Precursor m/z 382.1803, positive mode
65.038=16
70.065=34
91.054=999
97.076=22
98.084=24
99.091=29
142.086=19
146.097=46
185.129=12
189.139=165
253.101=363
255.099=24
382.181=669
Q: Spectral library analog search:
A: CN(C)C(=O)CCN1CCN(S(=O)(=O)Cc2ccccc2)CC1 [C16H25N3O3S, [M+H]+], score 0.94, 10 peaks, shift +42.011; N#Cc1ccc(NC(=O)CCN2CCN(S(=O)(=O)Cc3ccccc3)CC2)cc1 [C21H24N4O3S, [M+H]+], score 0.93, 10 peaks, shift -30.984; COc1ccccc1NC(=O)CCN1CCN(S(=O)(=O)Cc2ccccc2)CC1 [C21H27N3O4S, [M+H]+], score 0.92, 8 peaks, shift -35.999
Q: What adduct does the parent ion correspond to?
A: [M+H]+
Q: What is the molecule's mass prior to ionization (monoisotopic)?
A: 381.1722
Q: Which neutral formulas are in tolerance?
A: C11H27N9O2S2 (+0.3 ppm), C18H33ClFNS2 (+0.9 ppm), C18H27N3O4S (+2.1 ppm), C20H28ClNO4 (+6.1 ppm), C15H29ClFN5OS (-9.2 ppm); 71 CHNOPSFCl formulas within 10 ppm
Q: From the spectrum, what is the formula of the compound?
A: C18H27N3O4S
Q: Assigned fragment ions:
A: 253.101 C12H17N2O2S+; 91.054 C7H7+; 70.065 C4H8N+
Q: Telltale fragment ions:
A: 91.054 = benzyl/tropylium
Q: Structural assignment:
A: O=C(CCN1CCN(S(=O)(=O)Cc2ccccc2)CC1)N1CCOCC1
Q: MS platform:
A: Bruker timsTOF Pro 2
Q: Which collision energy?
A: 20/40/60 eV combined
Q: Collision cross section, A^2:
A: 194.5
